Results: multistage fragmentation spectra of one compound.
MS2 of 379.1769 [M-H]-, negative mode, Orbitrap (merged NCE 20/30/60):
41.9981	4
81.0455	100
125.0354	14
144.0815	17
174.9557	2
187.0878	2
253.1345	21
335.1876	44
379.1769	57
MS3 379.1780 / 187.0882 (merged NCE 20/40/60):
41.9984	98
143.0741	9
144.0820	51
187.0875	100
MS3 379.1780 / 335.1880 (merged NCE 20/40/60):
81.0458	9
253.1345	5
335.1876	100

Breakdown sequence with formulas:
C21H23N4O3-, minus C10H12N2O2 gives C11H11N2O-
C21H23N4O3-, minus CO2 gives C20H23N4O-
1. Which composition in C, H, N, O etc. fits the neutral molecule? C21H24N4O3
2. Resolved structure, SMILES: Cc1cc(C)c2cc(C(=O)N3CCC(n4ncc(C(=O)O)c4C)CC3)[nH]c2c1
